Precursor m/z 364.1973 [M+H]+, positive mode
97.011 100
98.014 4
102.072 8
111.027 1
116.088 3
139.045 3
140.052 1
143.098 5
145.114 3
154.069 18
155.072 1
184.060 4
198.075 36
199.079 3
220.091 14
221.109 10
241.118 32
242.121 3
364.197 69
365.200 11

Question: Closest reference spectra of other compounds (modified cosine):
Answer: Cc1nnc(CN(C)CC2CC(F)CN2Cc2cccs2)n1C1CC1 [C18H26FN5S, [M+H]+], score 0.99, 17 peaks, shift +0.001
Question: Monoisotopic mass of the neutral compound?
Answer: 363.1893
Question: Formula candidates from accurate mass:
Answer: C14H29ClF3N3O2 (0.0 ppm), C19H32Cl2FN (+1.2 ppm), C18H26FN5S (+2.0 ppm), C18H21N9 (-5.4 ppm), C15H30FN5S2 (-7.3 ppm); 37 CHNOPSFCl formulas within 10 ppm
Question: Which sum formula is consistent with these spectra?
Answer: C18H26FN5S
Question: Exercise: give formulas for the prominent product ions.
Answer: 241.118 C12H18FN2S+; 198.075 C10H13FNS+; 184.060 C9H11FNS+; 154.069 C8H12NS+; 143.098 C7H12FN2+; 116.088 C6H11FN+; 102.072 C5H9FN+; 97.011 C5H5S+
Question: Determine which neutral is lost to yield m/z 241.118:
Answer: C6H9N3
Question: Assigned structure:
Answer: CN(Cc1nnc(C2CC2)n1C)CC1CC(F)CN1Cc1cccs1
Question: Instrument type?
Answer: Bruker timsTOF Pro 2
Question: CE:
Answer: 20/40/60 eV combined
Question: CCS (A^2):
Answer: 183.8
